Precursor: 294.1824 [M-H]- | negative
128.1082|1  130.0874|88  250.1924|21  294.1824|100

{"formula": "C15H25N3O3", "precursor_ion": "C15H24N3O3-", "neutral_losses": "CO2 (carbon dioxide) to 250.1924", "smiles": "C(=O)(CCc1c(C)nn(C)c1C)NC(CC(C)C)C(=O)O", "instrument": "Bruker timsTOF Pro 2", "collision_energy": "20 eV", "ccs": "173.8"}
